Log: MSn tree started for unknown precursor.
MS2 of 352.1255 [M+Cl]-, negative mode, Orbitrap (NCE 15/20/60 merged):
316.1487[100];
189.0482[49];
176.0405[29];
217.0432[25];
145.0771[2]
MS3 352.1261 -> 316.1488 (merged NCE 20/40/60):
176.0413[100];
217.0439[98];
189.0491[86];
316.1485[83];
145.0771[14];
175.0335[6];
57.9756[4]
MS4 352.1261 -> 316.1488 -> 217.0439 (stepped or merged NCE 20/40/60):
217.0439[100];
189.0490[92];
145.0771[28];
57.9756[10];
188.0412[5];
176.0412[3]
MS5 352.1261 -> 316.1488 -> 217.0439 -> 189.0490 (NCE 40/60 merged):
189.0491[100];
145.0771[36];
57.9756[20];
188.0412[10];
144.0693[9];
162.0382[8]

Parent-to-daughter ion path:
C17H23ClN3OS- -(ClH)-> C17H22N3OS- -(C6H13N)-> C11H9N2OS- -(CO)-> C10H9N2S-
formula	C17H23N3OS
smiles	Cc1cc2nc(SCC(=O)N3CCCCCC3)[nH]c2cc1C
